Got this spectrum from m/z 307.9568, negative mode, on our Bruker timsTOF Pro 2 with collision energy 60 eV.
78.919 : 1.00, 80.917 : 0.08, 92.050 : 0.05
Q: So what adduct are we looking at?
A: [M-H]-
Q: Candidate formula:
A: C12H8BrNO4
Q: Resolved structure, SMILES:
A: O=C(O)c1ccc(NC(=O)c2coc(Br)c2)cc1
Q: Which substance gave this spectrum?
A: 4-(5-bromofuran-3-amido)benzoic acid
